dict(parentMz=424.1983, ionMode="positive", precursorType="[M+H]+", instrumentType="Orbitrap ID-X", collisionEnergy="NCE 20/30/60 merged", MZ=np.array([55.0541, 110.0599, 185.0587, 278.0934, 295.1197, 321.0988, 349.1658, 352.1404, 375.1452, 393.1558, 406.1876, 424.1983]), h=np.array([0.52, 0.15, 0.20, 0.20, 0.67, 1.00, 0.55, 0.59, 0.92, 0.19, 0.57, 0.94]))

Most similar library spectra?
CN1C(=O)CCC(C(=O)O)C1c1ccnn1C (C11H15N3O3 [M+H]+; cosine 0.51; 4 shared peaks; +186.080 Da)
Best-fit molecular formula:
C22H25N5O4
Key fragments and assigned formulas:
375.1452 C21H19N4O3+; 321.0988 C17H13N4O3+; 295.1197 C16H15N4O2+
Rings/DBs:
13
Please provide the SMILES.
CNC(=O)Nc1cc(Oc2cncc(C)c2)c(-c2ccc(OCC(C)(C)O)nc2)cn1
